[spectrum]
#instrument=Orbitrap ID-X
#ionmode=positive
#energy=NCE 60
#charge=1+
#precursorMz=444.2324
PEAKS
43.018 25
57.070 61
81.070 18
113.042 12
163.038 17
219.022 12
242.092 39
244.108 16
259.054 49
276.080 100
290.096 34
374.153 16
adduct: [M+H]+
formula: C24H33N3O3S
groups: amide; ketone; thioether; benzene ring; pyrrolidine; pyrimidine
smiles: CCCCCn1c(SCC(=O)C(C)(C)C)nc2cc(C(=O)N3CCCC3)ccc2c1=O
